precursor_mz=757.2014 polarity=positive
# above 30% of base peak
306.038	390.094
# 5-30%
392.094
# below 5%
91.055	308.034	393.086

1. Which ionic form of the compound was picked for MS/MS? [2M+Na]+
2. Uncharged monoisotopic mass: 367.1054
3. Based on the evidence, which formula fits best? C18H19F2NO3S
4. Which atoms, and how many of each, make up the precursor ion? C36H38F4N2NaO6S2+
5. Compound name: N-benzyl-N-(1-cyclopropyl-2-hydroxyethyl)-2,6-difluorobenzene-1-sulfonamide
6. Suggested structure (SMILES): O=S(=O)(c1c(F)cccc1F)N(Cc1ccccc1)C(CO)C1CC1
7. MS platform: Bruker timsTOF Pro 2
8. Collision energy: 60 eV
9. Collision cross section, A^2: 255.8
